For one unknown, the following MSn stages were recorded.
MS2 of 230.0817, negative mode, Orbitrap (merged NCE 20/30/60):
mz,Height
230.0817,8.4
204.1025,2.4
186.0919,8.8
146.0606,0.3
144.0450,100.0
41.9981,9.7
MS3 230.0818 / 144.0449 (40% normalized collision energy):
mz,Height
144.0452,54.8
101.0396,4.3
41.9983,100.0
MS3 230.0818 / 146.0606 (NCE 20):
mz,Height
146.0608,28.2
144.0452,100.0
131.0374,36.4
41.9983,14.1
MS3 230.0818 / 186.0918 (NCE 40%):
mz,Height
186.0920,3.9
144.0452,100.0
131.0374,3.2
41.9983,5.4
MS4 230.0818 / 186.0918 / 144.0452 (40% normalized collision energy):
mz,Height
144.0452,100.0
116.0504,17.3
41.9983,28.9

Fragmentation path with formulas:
C13H12NO3-, minus C4H6O2 gives C9H6NO-
C13H12NO3-, minus C4H4O2 gives C9H8NO-
C13H12NO3-, minus CO2 gives C12H12NO-, minus C3H6 gives C9H6NO-
Which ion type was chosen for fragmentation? [M-H]-
Which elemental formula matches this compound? C13H13NO3
Candidate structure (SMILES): CC(C)n1cc(C(=O)O)c2ccccc2c1=O
